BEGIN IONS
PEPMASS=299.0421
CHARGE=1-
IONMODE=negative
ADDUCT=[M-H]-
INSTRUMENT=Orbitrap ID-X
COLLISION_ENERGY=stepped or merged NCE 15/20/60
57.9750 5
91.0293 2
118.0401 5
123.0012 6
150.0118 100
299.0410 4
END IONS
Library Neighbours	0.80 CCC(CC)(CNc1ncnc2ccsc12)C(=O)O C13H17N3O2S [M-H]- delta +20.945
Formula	C14H12N4S2
Fragments	150.0118 C6H4N3S-, 57.9750 CNS-
Groups	aniline nitrogen; benzene ring
Smiles	Cc1ccc(NC(=S)Nc2ccc3nsnc3c2)cc1
